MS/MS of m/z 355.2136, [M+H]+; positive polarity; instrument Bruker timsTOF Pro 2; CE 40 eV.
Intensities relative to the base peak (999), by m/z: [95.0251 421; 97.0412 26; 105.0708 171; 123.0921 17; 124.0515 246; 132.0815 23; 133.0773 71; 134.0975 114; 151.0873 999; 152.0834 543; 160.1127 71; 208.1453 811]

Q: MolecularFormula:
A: C20H26N4O2
Q: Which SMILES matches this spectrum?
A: CC(C)Cn1nccc1C(=O)N1CCCNC(=O)C1Cc1ccccc1
